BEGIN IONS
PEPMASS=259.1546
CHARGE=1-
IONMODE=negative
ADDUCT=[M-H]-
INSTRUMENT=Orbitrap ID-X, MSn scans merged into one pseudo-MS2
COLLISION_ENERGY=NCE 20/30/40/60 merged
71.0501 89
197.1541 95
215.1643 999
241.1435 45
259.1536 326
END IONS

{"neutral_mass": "260.1624", "formula": "C13H24O5", "smiles": "CC(O)CCCCCCC(CCC(=O)O)C(=O)O"}
